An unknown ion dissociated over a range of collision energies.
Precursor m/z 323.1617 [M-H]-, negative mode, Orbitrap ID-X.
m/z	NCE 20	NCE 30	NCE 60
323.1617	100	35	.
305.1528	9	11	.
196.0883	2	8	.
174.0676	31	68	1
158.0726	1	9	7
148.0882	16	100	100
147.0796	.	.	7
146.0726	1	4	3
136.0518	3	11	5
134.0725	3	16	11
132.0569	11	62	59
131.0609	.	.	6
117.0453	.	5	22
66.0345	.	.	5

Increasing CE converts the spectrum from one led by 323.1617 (C17H19N6O-) to one led by 148.0882 (C8H10N3-).
Question: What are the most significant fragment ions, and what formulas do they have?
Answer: 305.1528 C17H17N6-, 174.0676 C9H8N3O-, 148.0882 C8H10N3-, 136.0518 C6H6N3O-, 134.0725 C7H8N3-, 132.0569 C7H6N3-, 117.0453 C7H5N2-
Question: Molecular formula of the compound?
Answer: C17H20N6O
Question: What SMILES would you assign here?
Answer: Cc1cc(NCC2CCC(c3nc(C4CC4)n[nH]3)O2)c(C#N)cn1
Question: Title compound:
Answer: 4-({[(2R,5S)-5-(3-cyclopropyl-1H-1,2,4-triazol-5-yl)oxolan-2-yl]methyl}amino)-6-methylpyridine-3-carbonitrile
